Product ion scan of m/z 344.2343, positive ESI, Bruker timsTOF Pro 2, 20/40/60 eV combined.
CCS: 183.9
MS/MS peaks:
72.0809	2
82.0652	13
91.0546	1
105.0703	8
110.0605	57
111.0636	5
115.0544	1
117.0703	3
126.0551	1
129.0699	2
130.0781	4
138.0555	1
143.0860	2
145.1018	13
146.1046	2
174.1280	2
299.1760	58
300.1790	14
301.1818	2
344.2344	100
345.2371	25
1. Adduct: [M+H]+
2. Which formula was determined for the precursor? C20H30N3O2+
3. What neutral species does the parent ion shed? C2H7N (dimethylamine or ethylamine) to 299.1760
4. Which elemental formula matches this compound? C20H29N3O2
5. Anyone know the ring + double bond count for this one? 8
6. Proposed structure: N1(CCN(C)C)CC(C(=O)N2CCCC2c2ccccc2C)CC1=O
7. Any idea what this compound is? 1-[2-(dimethylamino)ethyl]-4-[2-(2-methylphenyl)pyrrolidine-1-carbonyl]pyrrolidin-2-one
